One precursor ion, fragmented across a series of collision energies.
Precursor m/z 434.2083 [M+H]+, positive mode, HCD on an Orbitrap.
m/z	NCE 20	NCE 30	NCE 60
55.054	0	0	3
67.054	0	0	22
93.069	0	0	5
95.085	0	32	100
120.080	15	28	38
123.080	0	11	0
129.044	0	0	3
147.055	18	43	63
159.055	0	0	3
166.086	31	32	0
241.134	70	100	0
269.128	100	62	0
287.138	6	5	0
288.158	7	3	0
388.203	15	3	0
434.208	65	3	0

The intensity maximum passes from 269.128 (C16H17N2O2+) at low energy to 95.085 (C7H11+) at high energy.
fragments: 388.203 C24H26N3O2+; 269.128 C16H17N2O2+; 241.134 C15H17N2O+; 166.086 C9H12NO2+; 147.055 C8H7N2O+; 123.080 C8H11O+; 120.080 C8H10N+; 95.085 C7H11+
formula: C25H27N3O4
smiles: O=C(NC(Cc1ccccc1)C(=O)O)C1CCC(Cn2cnc3ccccc3c2=O)CC1
name: N-()trans-4-)(4-oxoquinazolin-3(4H)-yl)methyl(cyclohexylcarbonyl)-L-phenylalanine
